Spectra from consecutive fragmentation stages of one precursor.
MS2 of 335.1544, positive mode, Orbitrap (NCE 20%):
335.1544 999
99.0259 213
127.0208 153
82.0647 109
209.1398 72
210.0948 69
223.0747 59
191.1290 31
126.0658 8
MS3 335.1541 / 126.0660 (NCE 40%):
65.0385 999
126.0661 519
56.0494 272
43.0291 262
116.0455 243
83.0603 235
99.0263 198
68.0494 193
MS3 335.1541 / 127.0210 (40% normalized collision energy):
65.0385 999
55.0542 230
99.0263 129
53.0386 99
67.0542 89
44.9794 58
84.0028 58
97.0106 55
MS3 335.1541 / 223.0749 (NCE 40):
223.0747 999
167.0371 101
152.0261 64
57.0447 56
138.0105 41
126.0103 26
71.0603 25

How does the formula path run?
C16H23N4O2S+, minus C11H15NOS gives C5H8N3O+
C16H23N4O2S+, minus C10H16N4O gives C6H7OS+
Q: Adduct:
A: [M+H]+
Q: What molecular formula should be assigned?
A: C16H22N4O2S
Q: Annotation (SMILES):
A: O=C(N1CCC(n2nc(C3CC3)[nH]c2=O)CC1)C12CSC(C1)C2
